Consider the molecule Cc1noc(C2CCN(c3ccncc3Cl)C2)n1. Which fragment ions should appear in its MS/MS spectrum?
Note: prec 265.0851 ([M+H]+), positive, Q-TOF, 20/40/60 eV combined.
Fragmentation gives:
{265.0857, 100%} {141.0218, 41%} {181.0530, 16%} {173.0713, 10%} {113.0031, 10%} {114.0108, 10%} {209.0490, 6%} {145.0763, 6%}
Ion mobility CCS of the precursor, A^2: 160.1
